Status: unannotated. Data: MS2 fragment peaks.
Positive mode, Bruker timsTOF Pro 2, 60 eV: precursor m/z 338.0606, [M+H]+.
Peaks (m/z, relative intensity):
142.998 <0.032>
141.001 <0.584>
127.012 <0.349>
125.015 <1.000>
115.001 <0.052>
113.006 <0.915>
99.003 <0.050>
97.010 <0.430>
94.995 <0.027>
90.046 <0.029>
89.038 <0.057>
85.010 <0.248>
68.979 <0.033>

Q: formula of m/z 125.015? C7H6Cl+
Formula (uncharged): C16H16ClNO3S
Hydrogen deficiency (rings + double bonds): 9
Give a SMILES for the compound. CC(Cc1ccccc1Cl)C(=O)NCc1ccc(C(=O)O)s1
What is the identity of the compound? 5-({2-[(2-chlorophenyl)methyl]propanamido}methyl)thiophene-2-carboxylic acid
